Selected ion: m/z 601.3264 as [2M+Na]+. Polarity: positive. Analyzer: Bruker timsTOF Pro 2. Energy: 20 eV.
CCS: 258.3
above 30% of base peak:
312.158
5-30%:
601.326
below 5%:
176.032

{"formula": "C17H23NO3", "smiles": "Cc1ccc(C(=O)OC2CC3CC(C2C)C3(C)C)c(=O)[nH]1"}
